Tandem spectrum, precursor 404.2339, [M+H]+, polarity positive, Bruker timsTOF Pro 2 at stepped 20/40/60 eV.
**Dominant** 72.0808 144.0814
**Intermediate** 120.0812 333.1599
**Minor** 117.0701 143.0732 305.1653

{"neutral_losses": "C4H9N (pyrrolidine) to 333.1599", "formula": "C25H29N3O2", "smiles": "CC(CC(=O)NC(Cc1ccccc1)C(=O)N1CCCC1)c1c[nH]c2ccccc12"}
